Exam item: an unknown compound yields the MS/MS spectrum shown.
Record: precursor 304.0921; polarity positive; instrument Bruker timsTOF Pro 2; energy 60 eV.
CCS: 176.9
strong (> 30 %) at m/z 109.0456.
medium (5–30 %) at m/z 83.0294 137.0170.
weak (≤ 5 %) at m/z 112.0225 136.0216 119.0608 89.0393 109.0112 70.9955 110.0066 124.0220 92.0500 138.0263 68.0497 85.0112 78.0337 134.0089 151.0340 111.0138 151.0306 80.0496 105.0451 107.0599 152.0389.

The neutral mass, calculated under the [M+H]+ assumption, is 304.0921 - 1.0073 = 303.0848 Da.
Entry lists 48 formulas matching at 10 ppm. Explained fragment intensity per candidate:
C12H15F2N3O2S -1.6 ppm, 100%
C15H14FN3OS +2.2 ppm, 100%
C12H12F3N3O3 +5.8 ppm, 100%
Fragments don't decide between C15H14FN3OS and C12H12F3N3O3 here. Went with C15H14FN3OS (+2.2 ppm, RDBE 10).
Here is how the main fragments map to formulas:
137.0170 C6H5N2S+, loss of C9H10FNO
136.0216 C7H6NS+, loss of C8H9FN2O
109.0456 C7H6F+, loss of C8H9N3OS; fluorobenzyl
Substructures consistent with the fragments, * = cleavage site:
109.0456 *Cc1ccc(F)cc1
With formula C15H14FN3OS, the structure that explains the spectrum is Cc1nn(C)c2sc(C(=O)NCc3ccc(F)cc3)cc12.
